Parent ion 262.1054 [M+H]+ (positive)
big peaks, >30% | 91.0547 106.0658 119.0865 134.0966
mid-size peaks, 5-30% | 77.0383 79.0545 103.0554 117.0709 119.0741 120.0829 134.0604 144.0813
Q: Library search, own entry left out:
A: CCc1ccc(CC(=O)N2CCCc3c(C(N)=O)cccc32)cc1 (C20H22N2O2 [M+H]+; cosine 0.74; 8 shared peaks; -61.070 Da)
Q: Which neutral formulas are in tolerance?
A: C12H14F3NO2 (+1.8 ppm), C5H11F4N7O (+7.7 ppm), C7H17F2N3O3S (+8.6 ppm); 17 CHNOPSFCl formulas within 10 ppm
Q: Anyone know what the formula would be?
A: C12H14F3NO2
Q: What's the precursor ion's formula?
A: C12H15F3NO2+
Q: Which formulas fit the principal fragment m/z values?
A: 134.0966 C9H12N+; 134.0604 C8H8NO+; 91.0547 C7H7+
Q: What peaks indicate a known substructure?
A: 91.0547 = benzyl/tropylium; 77.0383 = phenyl
Q: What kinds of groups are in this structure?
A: carbamate; benzene ring; trifluoromethyl
Q: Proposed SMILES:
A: C(=O)(Nc1c(C)cccc1CC)OCC(F)(F)F
Q: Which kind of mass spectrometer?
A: Bruker timsTOF Pro 2
Q: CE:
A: 40 eV
Q: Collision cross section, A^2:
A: 151.8
